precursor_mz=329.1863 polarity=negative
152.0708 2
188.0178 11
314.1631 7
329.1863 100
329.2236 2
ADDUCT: [M-H]-
FORMULA: C19H26N2O3
FRAGMENTS: 314.1631 C18H22N2O3-
GROUPS: phenol; methoxy; urea; benzene ring
SMILES: COc1ccc(CNC(=O)NC23CC4CC(CC(C4)C2)C3)cc1O
INSTRUMENT: Orbitrap ID-X
COLLISION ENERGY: NCE 20%
